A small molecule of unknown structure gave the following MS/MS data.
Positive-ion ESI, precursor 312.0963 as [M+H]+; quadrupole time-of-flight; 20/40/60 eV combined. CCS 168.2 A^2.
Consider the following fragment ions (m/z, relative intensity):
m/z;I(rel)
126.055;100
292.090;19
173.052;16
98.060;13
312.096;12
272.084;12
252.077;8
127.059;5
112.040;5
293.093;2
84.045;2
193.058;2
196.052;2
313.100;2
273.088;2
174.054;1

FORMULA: C14H12F3N3O2
GROUPS: imide, aniline nitrogen, nitrile, benzene ring, trifluoromethyl
SMILES: N#Cc1ccc(C(F)(F)F)c(NCCN2C(=O)CCC2=O)c1
